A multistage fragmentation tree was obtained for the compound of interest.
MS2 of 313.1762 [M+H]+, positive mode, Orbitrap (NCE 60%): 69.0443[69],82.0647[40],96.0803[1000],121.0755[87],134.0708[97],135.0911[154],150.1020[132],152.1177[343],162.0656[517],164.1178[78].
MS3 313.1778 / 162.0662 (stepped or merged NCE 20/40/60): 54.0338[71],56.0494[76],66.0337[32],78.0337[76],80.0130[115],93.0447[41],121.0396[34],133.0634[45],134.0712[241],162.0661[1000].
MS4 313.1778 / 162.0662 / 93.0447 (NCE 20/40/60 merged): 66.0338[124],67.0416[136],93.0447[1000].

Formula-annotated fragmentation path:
C16H21N6O+, minus C8H13N3 gives C8H8N3O+, minus C3H3NO gives C5H5N2+
Q: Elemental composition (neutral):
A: C16H20N6O
Q: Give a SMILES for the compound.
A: COc1ccc2[nH]c(CN3CCC(c4ncc[nH]4)CC3)nc2n1
